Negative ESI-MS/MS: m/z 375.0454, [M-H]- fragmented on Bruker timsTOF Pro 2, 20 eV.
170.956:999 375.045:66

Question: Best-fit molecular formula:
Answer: C16H17BrN4O2
Question: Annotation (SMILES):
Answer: COc1ccc(C(NC(=O)Nc2ccncc2Br)C2CC2)cn1
Question: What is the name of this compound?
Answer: 1-(3-bromopyridin-4-yl)-3-[cyclopropyl(6-methoxypyridin-3-yl)methyl]urea
